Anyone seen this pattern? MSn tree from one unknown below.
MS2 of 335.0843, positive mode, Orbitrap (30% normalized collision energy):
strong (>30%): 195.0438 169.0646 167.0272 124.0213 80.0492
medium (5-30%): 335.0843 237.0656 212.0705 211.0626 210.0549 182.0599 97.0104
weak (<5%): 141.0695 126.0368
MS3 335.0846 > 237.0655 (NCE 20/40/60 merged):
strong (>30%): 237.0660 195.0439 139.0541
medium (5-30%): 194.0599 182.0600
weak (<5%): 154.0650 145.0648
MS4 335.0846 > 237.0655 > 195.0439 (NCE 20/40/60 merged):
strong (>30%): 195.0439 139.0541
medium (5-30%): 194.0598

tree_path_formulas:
C19H15N2O2S+ -(C5H6S)-> C14H9N2O2+ -(CH2N2)-> C13H7O2+
adduct	[M+H]+
formula	C19H14N2O2S
smiles	Cc1ccsc1C=NNC(=O)c1cc2c(ccc3ccccc32)o1
